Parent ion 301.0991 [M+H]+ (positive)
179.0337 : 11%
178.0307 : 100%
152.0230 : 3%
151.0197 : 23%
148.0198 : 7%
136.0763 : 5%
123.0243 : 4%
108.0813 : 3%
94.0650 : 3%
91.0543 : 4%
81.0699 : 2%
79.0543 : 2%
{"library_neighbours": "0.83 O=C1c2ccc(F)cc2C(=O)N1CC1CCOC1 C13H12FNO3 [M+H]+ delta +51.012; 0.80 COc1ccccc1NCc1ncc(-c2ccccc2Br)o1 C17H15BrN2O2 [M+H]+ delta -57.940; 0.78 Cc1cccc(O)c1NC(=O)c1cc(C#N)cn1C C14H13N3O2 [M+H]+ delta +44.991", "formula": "C16H13FN2O3", "fragments": "178.0307 C9H5FNO2+; 151.0197 C8H4FO2+; 148.0198 C8H3FNO+; 123.0243 C7H4FO+; 94.0650 C6H8N+", "rdbe": "11", "smiles": "O=C1c2ccc(F)cc2C(=O)N1Cc1noc2c1CCCC2", "instrument": "Bruker timsTOF Pro 2", "collision_energy": "40 eV", "ccs": "165.3"}
